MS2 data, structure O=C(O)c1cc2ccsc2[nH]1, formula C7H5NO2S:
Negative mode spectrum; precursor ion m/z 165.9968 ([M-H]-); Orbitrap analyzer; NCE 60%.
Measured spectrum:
Product m/z|Abundance %|Ion
49.0079|5|
50.0031|5|
56.9799|2|
57.9752|100|
76.0188|2|
81.9751|3|
90.0343|17|
94.9956|13|
120.9986|13|C6H3NS-
122.0064|48|C6H4NS-
